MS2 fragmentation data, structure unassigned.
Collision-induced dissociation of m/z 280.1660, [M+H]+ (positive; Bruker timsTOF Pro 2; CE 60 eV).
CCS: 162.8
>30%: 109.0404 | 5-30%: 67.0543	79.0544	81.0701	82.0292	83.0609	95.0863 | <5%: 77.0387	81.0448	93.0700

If [M+H]+ is correct, the neutral compound is 280.1660 - 1.0073 = 279.1587 Da.
Got 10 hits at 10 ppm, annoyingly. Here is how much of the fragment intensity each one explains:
C14H21N3O3 +1.5 ppm, 100%
C11H22FN3O4 -2.5 ppm, 86%
C12H26NO4P -4.4 ppm, 83%
C13H26ClNO3 -5.0 ppm, 64%
Top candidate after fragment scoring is C14H21N3O3 at +1.5 ppm with RDBE 6.
Product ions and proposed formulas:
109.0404 C5H5N2O+, loss of C9H17NO2
95.0863 C7H11+, loss of C7H11N3O3
83.0609 C4H7N2+, loss of C10H15NO3
82.0292 C4H4NO+, loss of C10H18N2O2
81.0701 C6H9+, loss of C8H13N3O3
79.0544 C6H7+, loss of C8H15N3O3
67.0543 C5H7+, loss of C9H15N3O3
Bond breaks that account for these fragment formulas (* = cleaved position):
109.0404 *C(=O)c1cnn(C)c1
95.0863 *CC1(*)CCCCC1
83.0609 *c1cnn(C)c1
81.0701 *C1(*)CCCCC1
Candidate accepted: COC(=O)CC1(NC(=O)c2cnn(C)c2)CCCCC1, C14H21N3O3.
